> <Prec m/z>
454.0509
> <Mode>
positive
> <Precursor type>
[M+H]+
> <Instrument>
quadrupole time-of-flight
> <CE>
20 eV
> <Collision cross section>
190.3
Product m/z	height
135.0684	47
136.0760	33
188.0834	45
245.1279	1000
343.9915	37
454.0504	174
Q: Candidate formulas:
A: C18H17Cl2N5O3S (+1.6 ppm), C16H22Cl2N3O4PS (-2.1 ppm), C11H22ClFN5O5PS2 (-8.0 ppm), C16H17ClFNO11 (-8.4 ppm); 355 CHNOPSFCl formulas within 10 ppm
Q: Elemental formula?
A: C18H17Cl2N5O3S
Q: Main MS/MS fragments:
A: 343.9915 C14H12Cl2NO3S+, 136.0760 C8H10NO+
Q: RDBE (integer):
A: 12
Q: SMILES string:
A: COc1ccccc1N(Cc1nnnn1C1CC1)S(=O)(=O)c1cc(Cl)ccc1Cl
